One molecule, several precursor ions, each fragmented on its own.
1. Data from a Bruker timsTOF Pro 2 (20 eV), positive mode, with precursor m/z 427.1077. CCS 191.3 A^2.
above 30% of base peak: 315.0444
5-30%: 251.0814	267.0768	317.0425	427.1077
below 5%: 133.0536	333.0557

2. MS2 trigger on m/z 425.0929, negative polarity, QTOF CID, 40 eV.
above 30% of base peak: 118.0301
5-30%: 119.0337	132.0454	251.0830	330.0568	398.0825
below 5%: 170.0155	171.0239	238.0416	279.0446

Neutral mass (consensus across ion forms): 426.1004 from 427.1077 as [M+H]+; 426.1002 from 425.0929 as [M-H]-
Best-fit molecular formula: C20H18N4O5S. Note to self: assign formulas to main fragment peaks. from the [M-H]- precursor, 398.0825 C19H16N3O5S-, 330.0568 C15H12N3O4S-, 251.0830 C15H11N2O2-, 132.0454 C8H6NO-, 118.0301 C7H4NO-. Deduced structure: Cc1noc(NS(=O)(=O)c2ccc(NC(=O)COc3ccccc3C#N)cc2)c1C.
